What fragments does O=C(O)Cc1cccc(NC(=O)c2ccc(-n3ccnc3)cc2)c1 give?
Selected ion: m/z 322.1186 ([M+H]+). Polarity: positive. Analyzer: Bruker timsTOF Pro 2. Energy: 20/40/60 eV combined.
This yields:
strong (>30%): 144.069 [C9H8N2+] 322.119 [C18H16N3O3+]
medium (5-30%): 116.050 [C8H6N+] 117.057 [C8H7N+] 132.045 [C8H6NO+] 143.061 [C9H7N2+] 171.056 [C10H7N2O+] 221.108 248.118 [C16H14N3+] 249.125 [C16H15N3+] 276.113 [C17H14N3O+] 277.121 [C17H15N3O+] 278.128 [C17H16N3O+]
weak (<5%): 118.064 [C8H8N+] 222.113 275.106 [C17H13N3O+]
